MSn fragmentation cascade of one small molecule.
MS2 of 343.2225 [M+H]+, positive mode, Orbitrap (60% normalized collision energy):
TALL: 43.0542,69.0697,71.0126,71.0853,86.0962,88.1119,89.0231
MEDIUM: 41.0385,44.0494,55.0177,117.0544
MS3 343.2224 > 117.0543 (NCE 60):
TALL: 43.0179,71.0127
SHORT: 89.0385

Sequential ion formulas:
C17H31N2O5+ -(C12H22N2O2)-> C5H9O3+
FORMULA: C17H30N2O5
SMILES: C(=O)(NCCC(C)C)C(CC(C)C)NC(=O)C1OC1C(=O)OCC
NAME: Aloxistatin
